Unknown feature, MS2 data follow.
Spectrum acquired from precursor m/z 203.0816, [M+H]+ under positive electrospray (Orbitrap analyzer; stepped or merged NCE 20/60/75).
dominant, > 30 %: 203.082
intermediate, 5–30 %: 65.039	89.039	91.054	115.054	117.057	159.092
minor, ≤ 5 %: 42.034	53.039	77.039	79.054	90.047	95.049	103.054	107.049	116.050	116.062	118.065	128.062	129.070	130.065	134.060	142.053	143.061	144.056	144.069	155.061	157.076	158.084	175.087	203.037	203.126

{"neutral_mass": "202.0742", "precursor_ion": "C11H11N2O2+", "fragments": "159.092 C10H11N2+; 158.084 C10H10N2+; 157.076 C10H9N2+", "neutral_losses": "CO2 (carbon dioxide) to 159.092; CH2O2 (formic acid (or H2O + CO)) to 157.076", "formula": "C11H10N2O2", "rdbe": "8", "groups": "carboxylic acid, benzene ring", "smiles": "Cc1nnc2ccc(C(=O)O)cc2c1C"}
